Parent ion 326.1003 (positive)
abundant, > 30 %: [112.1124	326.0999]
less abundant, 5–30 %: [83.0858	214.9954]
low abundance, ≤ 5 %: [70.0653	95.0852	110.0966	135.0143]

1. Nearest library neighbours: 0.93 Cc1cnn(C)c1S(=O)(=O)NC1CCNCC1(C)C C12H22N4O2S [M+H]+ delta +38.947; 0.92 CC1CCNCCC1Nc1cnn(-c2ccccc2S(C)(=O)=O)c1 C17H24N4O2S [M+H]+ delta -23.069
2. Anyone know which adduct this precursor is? [M+H]+
3. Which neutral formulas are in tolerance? C11H20FN3O3S2 (0.0 ppm), C22H15NS (+1.5 ppm), C14H19N3O2S2 (+3.6 ppm), C9H19F3NO6P (+8.7 ppm), C11H12F5N5O (-9.8 ppm); 63 CHNOPSFCl formulas within 10 ppm
4. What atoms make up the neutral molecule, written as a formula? C14H19N3O2S2
5. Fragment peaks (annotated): 214.9954 C7H7N2O2S2+; 112.1124 C7H14N+; 83.0858 C6H11+
6. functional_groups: secondary amine, sulfonamide, pyridine, piperidine, thiophene
7. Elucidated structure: CC1(C)CNCCC1NS(=O)(=O)c1cnc2ccsc2c1
8. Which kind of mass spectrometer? Bruker timsTOF Pro 2
9. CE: 20/40/60 eV combined
10. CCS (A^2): 177.8
